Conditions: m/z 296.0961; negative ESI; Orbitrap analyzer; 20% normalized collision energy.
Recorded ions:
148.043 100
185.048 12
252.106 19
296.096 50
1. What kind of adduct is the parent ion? [M-H]-
2. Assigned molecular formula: C14H19NO4S
3. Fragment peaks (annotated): 252.106 C13H18NO2S-; 148.043 C5H10NO2S-
4. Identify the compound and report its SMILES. C=CCC(C)NS(=O)(=O)c1cc(C(=O)O)cc(C)c1C
